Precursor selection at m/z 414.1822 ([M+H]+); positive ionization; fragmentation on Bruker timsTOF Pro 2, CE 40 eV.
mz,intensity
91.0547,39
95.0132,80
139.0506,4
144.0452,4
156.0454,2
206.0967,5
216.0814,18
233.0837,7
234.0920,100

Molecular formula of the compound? C25H23N3O3
What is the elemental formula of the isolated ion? C25H24N3O3+
Assign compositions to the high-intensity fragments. 234.0920 C16H12NO+; 233.0837 C16H11NO+; 216.0814 C16H10N+; 95.0132 C5H3O2+; 91.0547 C7H7+
Substructure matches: amide, benzene ring, indole, piperazine, furan
Top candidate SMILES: O=C(c1ccco1)N1CCN(C(=O)c2cc3ccccc3n2Cc2ccccc2)CC1
